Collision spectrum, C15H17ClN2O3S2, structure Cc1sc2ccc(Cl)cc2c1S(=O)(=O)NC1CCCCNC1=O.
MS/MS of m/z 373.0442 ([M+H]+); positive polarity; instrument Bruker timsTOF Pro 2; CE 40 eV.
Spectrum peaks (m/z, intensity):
• (180.988,1.00)
• (191.049,0.97)
• (196.983,0.91)
• (111.092,0.48)
• (163.054,0.41)
• (84.081,0.32)
• (167.980,0.10)
• (244.949,0.07)
• (134.019,0.06)
• (168.988,0.06)
• (228.955,0.06)
• (146.019,0.05)
• (82.066,0.04)
• (94.066,0.03)
• (145.011,0.03)
• (165.991,0.02)
Collision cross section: 178.7
